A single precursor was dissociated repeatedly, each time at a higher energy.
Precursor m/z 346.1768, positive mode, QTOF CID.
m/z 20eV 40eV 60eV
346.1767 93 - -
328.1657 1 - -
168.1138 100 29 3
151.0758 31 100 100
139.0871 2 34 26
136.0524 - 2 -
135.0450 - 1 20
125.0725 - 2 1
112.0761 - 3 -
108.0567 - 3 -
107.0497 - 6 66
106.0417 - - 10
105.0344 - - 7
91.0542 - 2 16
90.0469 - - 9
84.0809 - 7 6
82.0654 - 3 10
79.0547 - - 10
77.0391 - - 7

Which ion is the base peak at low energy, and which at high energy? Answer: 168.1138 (C8H14N3O+) and 151.0758 (C9H11O2+), respectively.
Question: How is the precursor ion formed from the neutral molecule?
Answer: [M+H]+
Question: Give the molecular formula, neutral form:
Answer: C18H23N3O4
Question: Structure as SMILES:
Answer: C1CCN(C(=O)Cc2ccc(OC)c(OC)c2)CC1c1nc(C)no1
